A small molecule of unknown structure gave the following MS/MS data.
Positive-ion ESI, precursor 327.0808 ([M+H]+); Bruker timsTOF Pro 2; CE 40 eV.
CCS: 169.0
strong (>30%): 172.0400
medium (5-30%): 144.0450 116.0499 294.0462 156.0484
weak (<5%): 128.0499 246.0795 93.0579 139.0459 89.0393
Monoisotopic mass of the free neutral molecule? 326.0725
Formula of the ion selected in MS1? C17H15N2O3S+
Which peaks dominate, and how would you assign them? 294.0462 C16H10N2O2S+, 172.0400 C10H6NO2+, 156.0484 C7H10NOS+, 144.0450 C9H6NO+, 116.0499 C8H6N+
Q: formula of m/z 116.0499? C8H6N+
Neutral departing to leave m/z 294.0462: CH5O
Chemical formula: C17H14N2O3S
RDB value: 12
Key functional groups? amide, benzene ring, pyridine
Molecular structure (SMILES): CS(=O)c1cccc(NC(=O)c2c[nH]c3ccccc3c2=O)c1
